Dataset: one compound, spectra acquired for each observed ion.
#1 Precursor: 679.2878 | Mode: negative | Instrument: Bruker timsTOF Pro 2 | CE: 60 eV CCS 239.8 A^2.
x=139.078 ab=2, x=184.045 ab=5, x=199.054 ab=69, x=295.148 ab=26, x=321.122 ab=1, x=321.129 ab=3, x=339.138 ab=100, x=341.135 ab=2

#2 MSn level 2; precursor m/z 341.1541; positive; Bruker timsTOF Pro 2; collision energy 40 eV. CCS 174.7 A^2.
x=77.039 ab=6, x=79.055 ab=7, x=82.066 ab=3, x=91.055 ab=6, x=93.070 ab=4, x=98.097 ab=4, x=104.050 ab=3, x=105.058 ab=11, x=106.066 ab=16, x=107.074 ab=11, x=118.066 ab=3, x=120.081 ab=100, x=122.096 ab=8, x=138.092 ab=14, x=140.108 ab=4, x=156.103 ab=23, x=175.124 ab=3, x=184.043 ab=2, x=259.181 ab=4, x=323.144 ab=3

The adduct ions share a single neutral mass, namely 340.1475 from 679.2878 as [2M-H]-; 340.1468 from 341.1541 as [M+H]+.
Question: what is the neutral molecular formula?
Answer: C16H24N2O4S
Question: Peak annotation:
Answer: from the [M+H]+ precursor, 156.103 C8H14NO2+; 138.092 C8H12NO+; 120.081 C8H10N+; 106.066 C7H8N+; 105.058 C7H7N+
Question: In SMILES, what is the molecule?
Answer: CN(C)c1cccc(S(=O)(=O)N2CCC(CCC(=O)O)CC2)c1
